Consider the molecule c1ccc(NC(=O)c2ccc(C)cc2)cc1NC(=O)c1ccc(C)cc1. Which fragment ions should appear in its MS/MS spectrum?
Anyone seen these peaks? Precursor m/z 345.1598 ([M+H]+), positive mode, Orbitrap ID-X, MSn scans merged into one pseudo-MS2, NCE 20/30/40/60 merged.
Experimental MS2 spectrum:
> (119.0488, 100)
> (345.1595, 80)
> (91.0540, 47)
> (327.1489, 40)
> (65.0384, 37)
> (119.0599, 16)
> (253.0969, 11)
> (109.0645, 9)
> (93.0695, 4)
> (161.0342, 3)
> (90.0337, 2)
